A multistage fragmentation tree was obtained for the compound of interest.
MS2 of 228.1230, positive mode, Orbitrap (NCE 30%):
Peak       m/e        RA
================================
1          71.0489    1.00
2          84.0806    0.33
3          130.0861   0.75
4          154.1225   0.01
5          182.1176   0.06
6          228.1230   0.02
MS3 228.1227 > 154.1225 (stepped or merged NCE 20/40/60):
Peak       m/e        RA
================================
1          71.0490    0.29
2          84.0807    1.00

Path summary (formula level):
C11H18NO4+ -(C2H2O3)-> C9H16NO+
Q: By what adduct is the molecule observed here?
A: [M+H]+
Q: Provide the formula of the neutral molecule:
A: C11H17NO4
Q: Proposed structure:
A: O=C(O)C1CCCCN1C(=O)C1CCCO1
Q: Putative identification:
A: 1-(oxolane-2-carbonyl)piperidine-2-carboxylic acid
